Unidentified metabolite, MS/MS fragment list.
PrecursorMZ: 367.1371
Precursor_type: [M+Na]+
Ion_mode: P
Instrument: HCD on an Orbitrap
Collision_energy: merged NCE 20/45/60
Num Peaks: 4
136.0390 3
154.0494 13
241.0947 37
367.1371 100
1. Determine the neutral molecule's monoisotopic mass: 344.1485
2. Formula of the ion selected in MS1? C17H20N4NaO4+
3. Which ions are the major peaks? 241.0947 C12H14N2NaO2+
4. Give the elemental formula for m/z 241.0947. C12H14N2NaO2+
5. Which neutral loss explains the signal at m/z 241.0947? C5H6N2O2
6. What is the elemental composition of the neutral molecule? C17H20N4O4
7. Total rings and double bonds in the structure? 10
8. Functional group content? amide, methoxy, pyridine, piperidine
9. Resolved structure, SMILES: COc1nccnc1OC1CCCN(C(=O)c2cccn(C)c2=O)C1
